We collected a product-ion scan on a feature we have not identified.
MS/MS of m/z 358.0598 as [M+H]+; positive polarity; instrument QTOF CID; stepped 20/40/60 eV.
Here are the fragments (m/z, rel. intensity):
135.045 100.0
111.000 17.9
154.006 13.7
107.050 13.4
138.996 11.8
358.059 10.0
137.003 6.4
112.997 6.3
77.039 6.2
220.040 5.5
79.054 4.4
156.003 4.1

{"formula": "C17H12ClN3O4", "smiles": "O=C(Nc1nonc1-c1ccc(Cl)cc1)C1COc2ccccc2O1"}
